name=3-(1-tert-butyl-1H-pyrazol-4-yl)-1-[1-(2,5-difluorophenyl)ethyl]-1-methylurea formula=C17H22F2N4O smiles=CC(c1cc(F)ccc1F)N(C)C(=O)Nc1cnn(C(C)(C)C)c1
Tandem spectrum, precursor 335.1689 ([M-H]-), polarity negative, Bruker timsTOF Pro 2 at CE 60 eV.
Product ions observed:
≤ 5 %:
186.0475, 202.0787, 242.0740 [C13H9FN3O-]
5–30 %:
73.0087 [C6H-], 81.0339, 92.0255 [C4H2N3-], 108.0206 [C4H2N3O-], 113.0203 [C6H3F2-], 161.0521, 200.0631, 201.0593, 214.0683, 215.0732, 229.0539, 229.0898 [C12H10FN4-]
> 30 %:
93.0150 [C6H2F-]
Collision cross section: 188.2
